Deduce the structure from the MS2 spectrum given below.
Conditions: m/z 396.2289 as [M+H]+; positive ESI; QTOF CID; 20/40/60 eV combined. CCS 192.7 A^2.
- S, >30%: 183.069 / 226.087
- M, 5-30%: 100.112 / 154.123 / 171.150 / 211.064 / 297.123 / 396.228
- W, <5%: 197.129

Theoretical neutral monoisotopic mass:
395.2209
Precursor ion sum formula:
C23H30N3O3+
List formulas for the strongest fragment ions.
226.087 C14H12NO2+; 211.064 C13H9NO2+; 183.069 C12H9NO+; 171.150 C9H19N2O+; 154.123 C9H16NO+
m/z 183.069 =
C12H9NO+
Precursor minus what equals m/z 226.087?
C9H18N2O
Identify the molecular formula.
C23H29N3O3
In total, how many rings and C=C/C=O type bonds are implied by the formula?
11
Functional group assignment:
amide, methoxy, aniline nitrogen, benzene ring
Can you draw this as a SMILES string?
COc1ccc(Nc2ccccc2C(=O)NCCC(=O)N2CCCCCC2)cc1
